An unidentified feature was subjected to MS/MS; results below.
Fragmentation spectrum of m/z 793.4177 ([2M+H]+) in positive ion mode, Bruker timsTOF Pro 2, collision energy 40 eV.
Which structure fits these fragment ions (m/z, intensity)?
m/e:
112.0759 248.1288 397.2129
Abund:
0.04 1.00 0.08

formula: C23H28N2O4
smiles: c1ccc2c(c1)CC(O)C2NCc1ccc(OCC(=O)N2CCCC2)c(OC)c1
